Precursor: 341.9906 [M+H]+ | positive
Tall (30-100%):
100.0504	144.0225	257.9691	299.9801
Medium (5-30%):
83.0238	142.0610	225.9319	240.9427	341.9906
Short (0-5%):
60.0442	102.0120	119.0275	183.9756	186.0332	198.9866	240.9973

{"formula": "C12H12BrN3O2S", "smiles": "CC(=O)NC1=NN(C(C)=O)C(c2ccc(Br)cc2)S1", "instrument": "Orbitrap ID-X", "collision_energy": "20% (normalized)"}
